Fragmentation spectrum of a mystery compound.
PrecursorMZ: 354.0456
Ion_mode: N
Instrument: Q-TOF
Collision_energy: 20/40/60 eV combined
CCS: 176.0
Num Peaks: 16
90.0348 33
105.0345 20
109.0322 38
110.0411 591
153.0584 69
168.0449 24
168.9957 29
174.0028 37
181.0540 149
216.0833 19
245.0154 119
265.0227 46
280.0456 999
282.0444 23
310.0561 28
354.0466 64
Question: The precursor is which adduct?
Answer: [M-H]-
Question: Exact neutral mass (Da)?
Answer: 355.0526
Question: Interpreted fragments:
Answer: 280.0456 C13H11FNO3S-; 174.0028 C6H5FNO2S-; 110.0411 C6H5FN-; 90.0348 C6H4N-
Question: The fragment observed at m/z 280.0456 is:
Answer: C13H11FNO3S-
Question: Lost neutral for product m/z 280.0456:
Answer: C2H2O3
Question: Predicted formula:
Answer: C15H14FNO6S
Question: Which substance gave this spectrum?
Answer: 5-[(2-fluorophenyl)sulfamoyl]-2,3-dimethoxybenzoic acid
Question: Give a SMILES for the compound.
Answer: COc1cc(S(=O)(=O)Nc2ccccc2F)cc(C(=O)O)c1OC
